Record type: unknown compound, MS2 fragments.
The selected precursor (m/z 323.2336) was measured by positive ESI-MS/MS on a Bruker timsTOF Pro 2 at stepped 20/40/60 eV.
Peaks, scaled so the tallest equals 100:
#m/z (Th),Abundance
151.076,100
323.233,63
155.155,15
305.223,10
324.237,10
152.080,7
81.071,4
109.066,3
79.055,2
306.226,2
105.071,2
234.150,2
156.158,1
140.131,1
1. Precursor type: [M+H]+
2. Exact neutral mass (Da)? 322.2256
3. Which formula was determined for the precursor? C18H31N2O3+
4. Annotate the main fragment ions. 305.223 C18H29N2O2+, 155.155 C9H19N2+, 151.076 C9H11O2+, 81.071 C6H9+
5. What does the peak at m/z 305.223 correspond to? C18H29N2O2+
6. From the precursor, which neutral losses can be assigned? H2O (water) to 305.223
7. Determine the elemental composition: C18H30N2O3
8. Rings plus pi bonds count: 5
9. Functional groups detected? amide, alcohol, tertiary amine, piperazine, furan
10. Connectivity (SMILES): Cc1oc(C(C)C)cc1C(=O)N1CCN(CC(C)(C)O)CC1C
11. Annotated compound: 2-methyl-1-{3-methyl-4-[2-methyl-5-(propan-2-yl)furan-3-carbonyl]piperazin-1-yl}propan-2-ol
